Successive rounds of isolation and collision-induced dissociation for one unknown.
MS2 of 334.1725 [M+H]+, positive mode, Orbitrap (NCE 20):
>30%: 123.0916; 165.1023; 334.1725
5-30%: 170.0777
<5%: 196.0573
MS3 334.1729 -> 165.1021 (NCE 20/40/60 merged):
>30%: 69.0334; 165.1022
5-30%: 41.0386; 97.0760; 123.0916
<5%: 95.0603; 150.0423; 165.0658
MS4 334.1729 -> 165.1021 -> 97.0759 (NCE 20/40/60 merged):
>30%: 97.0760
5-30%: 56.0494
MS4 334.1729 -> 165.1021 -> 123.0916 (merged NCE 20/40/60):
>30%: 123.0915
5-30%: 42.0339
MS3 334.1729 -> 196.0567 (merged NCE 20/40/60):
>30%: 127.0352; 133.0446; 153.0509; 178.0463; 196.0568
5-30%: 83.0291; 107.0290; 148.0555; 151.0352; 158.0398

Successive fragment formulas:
C18H22F2N3O+ -(C9H9F2N)-> C9H13N2O+ -(C4H4O)-> C5H9N2+
C18H22F2N3O+ -(C9H9F2N)-> C9H13N2O+ -(C2H2O)-> C7H11N2+
C18H22F2N3O+ -(C8H14N2)-> C10H8F2NO+
Formula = C18H21F2N3O
Smiles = C1c2c(F)ccc(F)c2CCN1C(=O)CC(C)c1c(C)n[nH]c1C
